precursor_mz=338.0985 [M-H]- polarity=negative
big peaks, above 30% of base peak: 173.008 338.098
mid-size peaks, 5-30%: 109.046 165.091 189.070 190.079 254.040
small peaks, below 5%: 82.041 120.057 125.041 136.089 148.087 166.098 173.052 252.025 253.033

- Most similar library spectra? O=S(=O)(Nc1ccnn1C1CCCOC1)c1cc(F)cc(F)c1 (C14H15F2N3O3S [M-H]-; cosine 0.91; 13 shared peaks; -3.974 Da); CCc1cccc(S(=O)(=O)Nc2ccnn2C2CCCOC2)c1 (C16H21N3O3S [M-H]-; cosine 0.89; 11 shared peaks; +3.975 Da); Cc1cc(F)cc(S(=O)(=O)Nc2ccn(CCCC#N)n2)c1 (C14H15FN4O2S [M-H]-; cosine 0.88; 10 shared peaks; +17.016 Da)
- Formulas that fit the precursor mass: C15H18FN3O3S (+1.4 ppm), C9H19FN7O2PS (+4.5 ppm), C12H17ClF3N5O (-4.7 ppm), C9H19Cl2N9O (-9.4 ppm), C19H18NO3P (+9.9 ppm); 74 CHNOPSFCl formulas within 10 ppm
- Which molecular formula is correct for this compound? C15H18FN3O3S
- Precursor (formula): C15H17FN3O3S-
- Formula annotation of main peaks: 254.040 C10H9FN3O2S-; 173.008 C7H6FO2S-; 166.098 C8H12N3O-; 109.046 C7H6F-; 82.041 C3H4N3-
- Interpret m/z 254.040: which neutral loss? C5H8O
- Top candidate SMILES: Cc1cc(F)cc(S(=O)(=O)Nc2ccnn2C2CCOCC2)c1
- Instrument: Bruker timsTOF Pro 2
- Which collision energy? 40 eV
- CCS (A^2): 175.3
